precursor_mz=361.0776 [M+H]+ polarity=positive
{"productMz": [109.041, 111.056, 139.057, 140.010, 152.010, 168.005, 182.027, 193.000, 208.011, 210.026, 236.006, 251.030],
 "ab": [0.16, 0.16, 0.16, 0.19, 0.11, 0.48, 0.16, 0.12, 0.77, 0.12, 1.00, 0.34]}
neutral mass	360.0692
candidate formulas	C16H13FN4O3S (+3.0 ppm), C10H13ClF4N6O2 (-5.9 ppm), C10H18F2N4O4S2 (-9.5 ppm); 138 CHNOPSFCl formulas within 10 ppm
formula	C16H13FN4O3S
fragments	251.030 C11H8FN2O2S+, 210.026 C9H7FN2OS+
rdbe	12
smiles	COc1ccc(-c2csc(NC(=O)c3cc(C)nc(O)n3)n2)cc1F
instrument	Bruker timsTOF Pro 2
collision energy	60 eV
ccs	188.2
